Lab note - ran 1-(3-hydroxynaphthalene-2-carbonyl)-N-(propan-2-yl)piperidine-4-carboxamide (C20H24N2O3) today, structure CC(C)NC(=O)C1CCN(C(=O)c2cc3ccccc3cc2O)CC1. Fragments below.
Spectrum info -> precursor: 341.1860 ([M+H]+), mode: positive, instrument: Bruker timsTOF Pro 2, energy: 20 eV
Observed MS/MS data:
112.076|7;
171.045|45;
171.150|100;
341.186|50
Ion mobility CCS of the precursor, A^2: 185.0
